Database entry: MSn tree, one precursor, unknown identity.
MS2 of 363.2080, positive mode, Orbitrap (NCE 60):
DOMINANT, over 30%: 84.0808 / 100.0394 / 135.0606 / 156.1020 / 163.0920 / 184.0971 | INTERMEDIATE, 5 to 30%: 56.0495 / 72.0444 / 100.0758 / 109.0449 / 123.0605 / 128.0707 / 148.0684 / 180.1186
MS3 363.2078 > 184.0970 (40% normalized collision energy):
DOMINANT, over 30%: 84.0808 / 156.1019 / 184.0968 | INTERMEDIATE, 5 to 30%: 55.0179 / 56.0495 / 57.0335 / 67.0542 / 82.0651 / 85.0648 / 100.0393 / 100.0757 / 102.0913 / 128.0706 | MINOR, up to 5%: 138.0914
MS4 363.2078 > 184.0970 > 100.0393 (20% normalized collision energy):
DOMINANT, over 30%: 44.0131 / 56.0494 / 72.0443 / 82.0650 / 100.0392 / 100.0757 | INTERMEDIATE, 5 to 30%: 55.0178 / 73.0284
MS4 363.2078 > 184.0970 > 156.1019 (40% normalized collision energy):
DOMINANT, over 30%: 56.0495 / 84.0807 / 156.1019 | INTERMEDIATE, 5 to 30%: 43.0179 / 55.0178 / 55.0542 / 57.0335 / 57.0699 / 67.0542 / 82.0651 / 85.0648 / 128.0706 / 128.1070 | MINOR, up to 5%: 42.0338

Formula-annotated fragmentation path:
C20H28FN2O3+ -(C11H14FN)-> C9H14NO3+ -(C5H8O)-> C4H6NO2+
C20H28FN2O3+ -(C11H14FN)-> C9H14NO3+ -(CO)-> C8H14NO2+
{"adduct": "[M+H]+", "formula": "C20H27FN2O3", "smiles": "CC1Cc2cc(F)ccc2C(C)N1C(=O)CCC(=O)N1CCC(O)CC1"}
